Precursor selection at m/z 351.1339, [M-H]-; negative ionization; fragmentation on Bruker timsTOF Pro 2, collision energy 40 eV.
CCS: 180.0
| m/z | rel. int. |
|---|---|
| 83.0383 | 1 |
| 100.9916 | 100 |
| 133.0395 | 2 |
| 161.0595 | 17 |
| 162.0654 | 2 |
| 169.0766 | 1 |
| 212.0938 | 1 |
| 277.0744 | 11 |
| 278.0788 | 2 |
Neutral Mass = 352.1415
Formula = C15H21ClN6O2
Groups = amide, tertiary amine, morpholine, pyrazole, aryl chloride
Smiles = CN1CCOC(CNC(=O)Cn2cc(Cl)cn2)C1c1ccnn1C
